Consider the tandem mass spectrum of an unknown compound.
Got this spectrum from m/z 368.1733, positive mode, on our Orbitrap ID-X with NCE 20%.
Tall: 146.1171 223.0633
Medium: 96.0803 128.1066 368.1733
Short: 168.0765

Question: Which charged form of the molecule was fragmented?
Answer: [M+H]+
Question: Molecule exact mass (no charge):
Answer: 367.1663
Question: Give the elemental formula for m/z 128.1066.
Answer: C7H14NO+
Question: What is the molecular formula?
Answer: C18H26ClN3O3
Question: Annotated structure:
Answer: COCC1(O)CCN(C(=O)NC2CCN(c3cccc(Cl)c3)C2)CC1
